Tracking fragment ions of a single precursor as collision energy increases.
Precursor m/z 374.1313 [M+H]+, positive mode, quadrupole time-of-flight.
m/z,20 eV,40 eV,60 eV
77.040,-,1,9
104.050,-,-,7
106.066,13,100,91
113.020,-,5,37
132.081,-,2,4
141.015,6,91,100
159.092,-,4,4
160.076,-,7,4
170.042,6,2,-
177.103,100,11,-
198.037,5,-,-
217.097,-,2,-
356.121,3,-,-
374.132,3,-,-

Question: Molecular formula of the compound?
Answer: C19H17F2N3O3
Question: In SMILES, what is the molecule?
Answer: O=C(CNC(=O)c1ccc(F)c(F)c1)NC1CCN(c2ccccc2)C1=O
